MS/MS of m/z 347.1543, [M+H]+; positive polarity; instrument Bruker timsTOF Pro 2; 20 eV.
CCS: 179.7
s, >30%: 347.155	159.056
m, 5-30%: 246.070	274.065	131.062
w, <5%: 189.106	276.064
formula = C17H22N4O2S
smiles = CC(C)N(C)C(=O)C1CSCN1C(=O)Cc1cn2ccccc2n1
